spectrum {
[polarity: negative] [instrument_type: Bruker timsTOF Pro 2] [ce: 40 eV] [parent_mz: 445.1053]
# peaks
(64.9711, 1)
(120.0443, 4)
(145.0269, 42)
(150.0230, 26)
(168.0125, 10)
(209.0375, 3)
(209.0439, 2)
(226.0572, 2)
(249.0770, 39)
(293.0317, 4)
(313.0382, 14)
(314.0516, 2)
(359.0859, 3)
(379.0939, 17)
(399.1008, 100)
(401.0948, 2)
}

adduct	[M+HCOO]-
formula	C18H19F3N2O3S
smiles	O=S(=O)(c1cccc(NCc2ccc(C(F)(F)F)cc2)c1)N1CCOCC1
